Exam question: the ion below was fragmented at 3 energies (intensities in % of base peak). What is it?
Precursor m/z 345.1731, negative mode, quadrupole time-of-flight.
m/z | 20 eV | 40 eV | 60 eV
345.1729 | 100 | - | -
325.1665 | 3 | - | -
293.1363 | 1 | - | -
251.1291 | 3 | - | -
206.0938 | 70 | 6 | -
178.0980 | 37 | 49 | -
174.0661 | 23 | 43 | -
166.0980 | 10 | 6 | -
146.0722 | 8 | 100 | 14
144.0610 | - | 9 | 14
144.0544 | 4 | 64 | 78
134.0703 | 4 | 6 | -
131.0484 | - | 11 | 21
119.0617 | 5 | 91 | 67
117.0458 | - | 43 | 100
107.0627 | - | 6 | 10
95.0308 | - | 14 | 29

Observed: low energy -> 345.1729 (C18H22FN4O2-) base peak; high energy -> 117.0458 (C7H5N2-) base peak.
What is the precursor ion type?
[M-H]-
Write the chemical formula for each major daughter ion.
206.0938 C10H12N3O2-; 166.0980 C8H12N3O-; 131.0484 C9H7O-; 119.0617 C7H7N2-; 117.0458 C7H5N2-; 95.0308 C6H4F-
MolecularFormula:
C18H23FN4O2
Assigned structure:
Fc1ccccc1CN(C)C(=O)CN1CC(OC)CC1c1ncc[nH]1
Name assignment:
N-[(2-fluorophenyl)methyl]-2-[(4R)-2-(1H-imidazol-2-yl)-4-methoxypyrrolidin-1-yl]-N-methylacetamide
